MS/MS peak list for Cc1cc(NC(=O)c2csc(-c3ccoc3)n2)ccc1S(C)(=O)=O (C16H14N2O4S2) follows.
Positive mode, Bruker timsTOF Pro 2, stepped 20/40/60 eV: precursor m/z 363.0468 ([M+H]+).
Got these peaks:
177.996 = 100; 150.001 = 17; 106.029 = 14; 363.047 = 10; 179.993 = 6; 122.006 = 4; 345.036 = 2
